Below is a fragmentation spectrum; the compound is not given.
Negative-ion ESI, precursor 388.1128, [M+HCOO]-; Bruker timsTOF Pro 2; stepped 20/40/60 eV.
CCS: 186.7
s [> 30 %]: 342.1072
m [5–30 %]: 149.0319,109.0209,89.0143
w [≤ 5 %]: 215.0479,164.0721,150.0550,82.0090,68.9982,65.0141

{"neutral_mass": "343.1144", "fragments": "342.1072 C15H15F3N3O3-, 149.0319 C5H4F3N2-, 109.0209 C5H2FN2-, 89.0143 C5HN2-", "neutral_losses": "CH2O2 (formic acid from the adduct) to 342.1072", "formula": "C15H16F3N3O3", "rdbe": "8", "smiles": "COc1ccc(CNC(=O)c2cnn(CC(F)(F)F)c2)cc1OC", "name": "N-[(3,4-dimethoxyphenyl)methyl]-1-(2,2,2-trifluoroethyl)-1H-pyrazole-4-carboxamide"}
